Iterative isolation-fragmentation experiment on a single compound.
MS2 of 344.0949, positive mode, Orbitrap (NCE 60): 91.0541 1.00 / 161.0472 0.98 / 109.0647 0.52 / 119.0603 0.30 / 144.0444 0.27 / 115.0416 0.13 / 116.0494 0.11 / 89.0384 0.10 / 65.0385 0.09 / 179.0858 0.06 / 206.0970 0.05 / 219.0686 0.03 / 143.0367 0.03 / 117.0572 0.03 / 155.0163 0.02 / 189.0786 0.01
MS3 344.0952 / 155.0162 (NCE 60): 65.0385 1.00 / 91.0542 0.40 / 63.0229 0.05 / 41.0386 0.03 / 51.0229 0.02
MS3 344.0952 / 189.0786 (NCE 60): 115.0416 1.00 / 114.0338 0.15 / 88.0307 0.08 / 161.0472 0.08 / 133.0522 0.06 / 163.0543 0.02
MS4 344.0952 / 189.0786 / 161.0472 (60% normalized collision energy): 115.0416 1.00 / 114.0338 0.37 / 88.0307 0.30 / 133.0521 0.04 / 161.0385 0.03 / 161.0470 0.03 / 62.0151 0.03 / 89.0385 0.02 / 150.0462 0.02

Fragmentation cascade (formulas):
C18H18NO4S+, minus C11H11NO2 gives C7H7O2S+
C18H18NO4S+, minus C7H7O2S gives C11H11NO2+, minus C2H4 gives C9H7NO2+
adduct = [M+H]+
formula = C18H17NO4S
smiles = CCOC(=O)c1cc2ccccc2n1S(=O)(=O)c1ccc(C)cc1
name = NOD-IN-1
